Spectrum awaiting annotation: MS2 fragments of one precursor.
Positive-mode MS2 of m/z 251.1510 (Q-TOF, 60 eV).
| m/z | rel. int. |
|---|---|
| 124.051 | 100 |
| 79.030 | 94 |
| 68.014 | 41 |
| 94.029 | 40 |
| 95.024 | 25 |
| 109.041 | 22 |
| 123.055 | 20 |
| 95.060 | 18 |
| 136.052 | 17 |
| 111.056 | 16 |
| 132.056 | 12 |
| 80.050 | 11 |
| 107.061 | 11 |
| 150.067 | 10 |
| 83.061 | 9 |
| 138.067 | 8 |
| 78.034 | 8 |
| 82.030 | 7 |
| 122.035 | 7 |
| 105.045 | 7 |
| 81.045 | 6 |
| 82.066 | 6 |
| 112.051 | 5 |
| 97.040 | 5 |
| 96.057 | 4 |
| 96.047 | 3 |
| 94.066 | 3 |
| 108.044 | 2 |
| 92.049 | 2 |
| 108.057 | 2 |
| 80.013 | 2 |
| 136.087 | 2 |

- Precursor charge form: [M+H]+
- Which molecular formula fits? C12H18N4O2
- SMILES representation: C1C(NC2COC2)CN1c1cc(OCC)ncn1
